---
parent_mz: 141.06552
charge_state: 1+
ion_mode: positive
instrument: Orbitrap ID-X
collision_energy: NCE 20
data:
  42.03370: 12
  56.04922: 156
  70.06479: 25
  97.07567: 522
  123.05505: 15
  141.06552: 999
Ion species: [M+H]+. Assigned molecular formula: C6H8N2O2. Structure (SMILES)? Cc1cc(C(=O)O)n(C)n1.
